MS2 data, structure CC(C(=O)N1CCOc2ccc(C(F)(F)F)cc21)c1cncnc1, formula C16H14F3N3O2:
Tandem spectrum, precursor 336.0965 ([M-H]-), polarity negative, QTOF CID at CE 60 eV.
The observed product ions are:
142.0300 (100%)
162.0365 (74%)
114.0344 (62%)
182.0429 (36%)
135.0249 (27%)
90.0353 (15%)
164.0317 (13%)
145.0267 (13%)
155.0311 (11%)
202.0492 (11%)
132.0450 (10%)
144.0262 (9%)
CCS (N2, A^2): 171.4
